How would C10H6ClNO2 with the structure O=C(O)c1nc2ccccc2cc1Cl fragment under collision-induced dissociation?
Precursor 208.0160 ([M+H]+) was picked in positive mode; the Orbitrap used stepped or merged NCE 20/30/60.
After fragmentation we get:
MAJOR, 30-100%: m/z 208.0161 [C10H7ClNO2+] / 180.0211 [C9H7ClNO+] / 162.0106 [C9H5ClN+]
MODERATE, 5-30%: m/z 144.0445 [C9H6NO+] / 127.0417 [C9H5N+]
MINOR, 0-5%: m/z 126.0339 [C9H4N+]
